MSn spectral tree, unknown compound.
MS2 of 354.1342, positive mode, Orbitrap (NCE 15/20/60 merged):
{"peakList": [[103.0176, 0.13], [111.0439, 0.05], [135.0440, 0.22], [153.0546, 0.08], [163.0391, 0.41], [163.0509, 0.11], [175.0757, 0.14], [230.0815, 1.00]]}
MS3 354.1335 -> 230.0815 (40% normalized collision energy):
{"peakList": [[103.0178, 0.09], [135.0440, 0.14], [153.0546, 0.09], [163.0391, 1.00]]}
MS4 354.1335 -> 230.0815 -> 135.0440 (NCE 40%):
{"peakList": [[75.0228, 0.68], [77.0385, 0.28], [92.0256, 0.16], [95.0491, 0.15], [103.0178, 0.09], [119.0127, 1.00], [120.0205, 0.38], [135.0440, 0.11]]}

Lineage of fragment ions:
C20H20NO5+ -(C7H8O2)-> C13H12NO3+ -(C5H5NO)-> C8H7O2+
ADDUCT	[M+H]+
FORMULA	C20H19NO5
SMILES	O=C(NCC#CCOc1ccccc1OC)c1ccc(C(=O)OC)cc1
